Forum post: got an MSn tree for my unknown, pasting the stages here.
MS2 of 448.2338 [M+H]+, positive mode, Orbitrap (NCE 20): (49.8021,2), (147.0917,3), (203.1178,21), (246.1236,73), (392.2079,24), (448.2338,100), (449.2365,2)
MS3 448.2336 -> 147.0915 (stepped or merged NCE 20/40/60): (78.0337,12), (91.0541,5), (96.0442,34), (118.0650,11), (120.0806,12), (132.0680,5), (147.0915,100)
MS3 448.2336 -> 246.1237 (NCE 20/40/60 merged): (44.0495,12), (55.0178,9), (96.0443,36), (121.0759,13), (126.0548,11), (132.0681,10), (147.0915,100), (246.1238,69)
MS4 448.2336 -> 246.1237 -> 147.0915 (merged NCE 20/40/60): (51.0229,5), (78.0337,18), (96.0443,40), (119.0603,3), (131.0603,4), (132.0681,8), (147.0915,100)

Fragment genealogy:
C25H30N5O3+ -(C16H19N3O3)-> C9H11N2+
C25H30N5O3+ -(C12H14N2O)-> C13H16N3O2+ -(C4H5NO2)-> C9H11N2+
- From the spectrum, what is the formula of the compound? C25H29N5O3
- State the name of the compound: 1-(1-PROPANOYL-2,3-DIHYDRO-1H-INDOL-5-YL)-4-[4-(PYRIDIN-2-YL)PIPERAZINE-1-CARBONYL]PYRROLIDIN-2-ONE
- Suggested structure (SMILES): CCC(=O)N1CCc2cc(N3CC(C(=O)N4CCN(c5ccccn5)CC4)CC3=O)ccc21
